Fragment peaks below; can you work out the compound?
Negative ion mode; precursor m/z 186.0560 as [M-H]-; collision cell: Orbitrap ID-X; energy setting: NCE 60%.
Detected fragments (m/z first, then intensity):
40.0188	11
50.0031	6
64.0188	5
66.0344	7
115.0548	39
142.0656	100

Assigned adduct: [M-H]-. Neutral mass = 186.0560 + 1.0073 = 187.0633 Da.
Mass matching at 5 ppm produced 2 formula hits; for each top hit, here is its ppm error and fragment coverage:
C11H9NO2 -0.3 ppm, 100%
C6H10ClN5 +4.3 ppm, 17%
With C11H9NO2, the peak at m/z 142.0656 becomes C10H8N-; with C6H10ClN5 it stays unassigned.
The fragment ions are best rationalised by C11H9NO2 (delta -0.3 ppm, RDBE 8).
The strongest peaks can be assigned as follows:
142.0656 C10H8N-, loss of carbon dioxide (CO2)
66.0344 C4H4N-, loss of C7H4O2
64.0188 C4H2N-, loss of C7H6O2
Cleaved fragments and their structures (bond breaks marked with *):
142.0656 *c1[nH]ccc1-c1ccccc1
66.0344 *c1cc[nH]c1*
64.0188 *c1cc[nH]c1*
Compound: O=C(O)c1[nH]ccc1-c1ccccc1; Formula: C11H9NO2
Be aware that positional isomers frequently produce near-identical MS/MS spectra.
